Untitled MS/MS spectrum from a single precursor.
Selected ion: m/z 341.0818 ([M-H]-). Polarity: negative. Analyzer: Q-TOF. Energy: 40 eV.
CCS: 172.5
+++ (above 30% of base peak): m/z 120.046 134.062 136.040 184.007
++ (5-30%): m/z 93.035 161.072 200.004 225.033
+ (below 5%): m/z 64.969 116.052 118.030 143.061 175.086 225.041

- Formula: C14H18N2O6S
- Translate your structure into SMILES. OC(=O)C1COC(C)(C)CN1S(=O)(=O)c1ccc(C(N)=O)cc1
